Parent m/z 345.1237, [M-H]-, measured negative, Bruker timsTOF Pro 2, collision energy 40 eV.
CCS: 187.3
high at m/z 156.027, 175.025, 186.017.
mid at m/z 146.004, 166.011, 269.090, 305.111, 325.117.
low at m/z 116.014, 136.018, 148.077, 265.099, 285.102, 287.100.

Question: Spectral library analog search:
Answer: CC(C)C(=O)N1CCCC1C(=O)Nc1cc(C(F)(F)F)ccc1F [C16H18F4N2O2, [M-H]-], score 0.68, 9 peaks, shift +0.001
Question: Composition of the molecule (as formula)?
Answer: C16H18F4N2O2
Question: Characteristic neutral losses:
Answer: FH (hydrogen fluoride) to 325.117
Question: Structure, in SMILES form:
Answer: CCC(=O)N1CCCCC1C(=O)Nc1cc(C(F)(F)F)ccc1F
Question: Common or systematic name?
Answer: N-[2-fluoro-5-(trifluoromethyl)phenyl]-1-propanoylpiperidine-2-carboxamide
